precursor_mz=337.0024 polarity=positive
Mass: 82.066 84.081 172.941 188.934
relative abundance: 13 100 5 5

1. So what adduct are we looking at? [M+H]+
2. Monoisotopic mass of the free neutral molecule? 335.9943
3. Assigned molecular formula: C11H14BrFN2O2S
4. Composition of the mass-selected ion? C11H15BrFN2O2S+
5. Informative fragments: 84.081 = tetrahydropyridinium (piperidine type)
6. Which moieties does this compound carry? secondary amine, sulfonamide, benzene ring, piperidine, aryl fluoride, aryl bromide
7. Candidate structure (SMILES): O=S(=O)(NC1CCCNC1)c1ccc(F)cc1Br
8. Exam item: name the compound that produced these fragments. 2-bromo-4-fluoro-N-(piperidin-3-yl)benzene-1-sulfonamide
9. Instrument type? Bruker timsTOF Pro 2
10. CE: 60 eV
11. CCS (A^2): 162.9
